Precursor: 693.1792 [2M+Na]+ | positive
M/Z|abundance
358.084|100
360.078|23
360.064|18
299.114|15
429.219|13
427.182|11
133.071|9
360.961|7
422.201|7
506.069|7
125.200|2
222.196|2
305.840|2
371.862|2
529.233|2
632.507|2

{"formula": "C15H17N3O4S", "instrument": "Bruker timsTOF Pro 2", "collision_energy": "20/40/60 eV combined", "ccs": "256.7"}
